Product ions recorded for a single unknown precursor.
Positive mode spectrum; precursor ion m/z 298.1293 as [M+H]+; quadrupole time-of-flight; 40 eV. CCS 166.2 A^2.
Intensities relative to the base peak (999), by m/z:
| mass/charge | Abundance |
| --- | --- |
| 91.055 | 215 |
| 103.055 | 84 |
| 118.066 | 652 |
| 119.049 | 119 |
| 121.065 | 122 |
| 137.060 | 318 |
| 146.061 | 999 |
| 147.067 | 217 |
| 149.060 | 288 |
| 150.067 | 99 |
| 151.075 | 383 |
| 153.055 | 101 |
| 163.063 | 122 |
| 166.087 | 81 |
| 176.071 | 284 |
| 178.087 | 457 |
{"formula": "C14H19NO6", "name": "2-(2-ethoxyacetamido)-3-(4-hydroxy-3-methoxyphenyl)propanoic acid", "smiles": "CCOCC(=O)NC(Cc1ccc(O)c(OC)c1)C(=O)O"}
